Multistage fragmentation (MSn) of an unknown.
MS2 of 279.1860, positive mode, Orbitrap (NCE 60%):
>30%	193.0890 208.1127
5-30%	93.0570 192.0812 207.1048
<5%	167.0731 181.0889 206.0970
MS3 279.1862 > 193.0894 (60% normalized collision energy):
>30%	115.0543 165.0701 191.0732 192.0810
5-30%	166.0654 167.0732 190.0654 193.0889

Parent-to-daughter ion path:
C19H23N2+ -(C5H12N)-> C14H11N+
adduct	[M+H]+
formula	C19H22N2
smiles	Cc1ccc(C(=CCN2CCCC2)c2ccccn2)cc1
name	triprolidine
